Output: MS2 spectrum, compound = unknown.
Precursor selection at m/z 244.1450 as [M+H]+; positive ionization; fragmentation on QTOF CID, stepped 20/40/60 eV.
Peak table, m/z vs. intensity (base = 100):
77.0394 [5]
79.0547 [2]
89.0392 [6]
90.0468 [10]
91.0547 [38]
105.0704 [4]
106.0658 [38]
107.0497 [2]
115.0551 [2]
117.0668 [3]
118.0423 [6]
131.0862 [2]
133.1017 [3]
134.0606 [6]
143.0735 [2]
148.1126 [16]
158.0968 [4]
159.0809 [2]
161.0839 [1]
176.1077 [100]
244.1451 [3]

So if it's [M+H]+, the molecule itself is 244.1450 - 1.0073 = 243.1377 Da.
Even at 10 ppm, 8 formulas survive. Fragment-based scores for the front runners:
C14H17N3O +2.3 ppm, 99%
C12H22NO2P -4.5 ppm, 50%
C7H14FN9 +8.7 ppm, 51%
m/z 176.1077 unexplained by C7H14FN9; explained by C14H17N3O as C11H14NO+.
Looks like C14H17N3O is the answer: fragments fit, +2.3 ppm, RDBE 8.
Reading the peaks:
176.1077 C11H14NO+, loss of C3H4N2
148.1126 C10H14N+, loss of C4H4N2O
106.0658 C7H8N+, loss of C7H10N2O
91.0547 C7H7+, loss of C7H11N3O; benzyl/tropylium
90.0468 C7H6+, loss of C7H12N3O
Structural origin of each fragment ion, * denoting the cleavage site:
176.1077 *Cc1ccc(C(=O)NC(C)C)cc1
91.0547 *Cc1ccc(*)cc1
90.0468 *Cc1ccc(*)cc1
It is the C14H17N3O compound drawn as CC(C)NC(=O)c1ccc(Cn2cccn2)cc1.
